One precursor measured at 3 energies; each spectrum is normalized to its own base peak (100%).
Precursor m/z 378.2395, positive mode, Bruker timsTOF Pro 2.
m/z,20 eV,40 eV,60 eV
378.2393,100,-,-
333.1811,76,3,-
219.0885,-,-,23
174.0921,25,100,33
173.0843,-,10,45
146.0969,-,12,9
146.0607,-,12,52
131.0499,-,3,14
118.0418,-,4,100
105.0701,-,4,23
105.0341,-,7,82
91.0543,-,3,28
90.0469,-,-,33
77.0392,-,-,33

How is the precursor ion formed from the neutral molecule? [M+H]+
Fragmentation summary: 333.1811 C18H25N2O4+; 219.0885 C12H13NO3+; 174.0921 C11H12NO+; 173.0843 C11H11NO+; 146.0969 C10H12N+; 146.0607 C9H8NO+; 131.0499 C9H7O+; 105.0341 C7H5O+
What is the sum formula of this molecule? C20H31N3O4
SMILES: C1(C)CN(Cc2ccc(C(=O)N(CCN(C)C)CC(=O)O)cc2)CC(C)O1
